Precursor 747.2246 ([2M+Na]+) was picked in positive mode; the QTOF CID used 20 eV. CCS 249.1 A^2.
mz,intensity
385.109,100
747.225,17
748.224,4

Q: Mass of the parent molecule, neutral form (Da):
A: 362.1179
Q: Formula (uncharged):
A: C20H15FN4O2
